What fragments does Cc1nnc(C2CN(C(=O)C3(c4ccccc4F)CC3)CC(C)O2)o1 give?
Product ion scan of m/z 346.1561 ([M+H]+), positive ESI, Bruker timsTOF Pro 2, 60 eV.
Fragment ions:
83.029/3%
109.045/52% = C7H6F+
115.055/100% = C9H7+
133.045/52% = C9H6F+
135.061/57% = C9H8F+
CCS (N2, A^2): 173.9
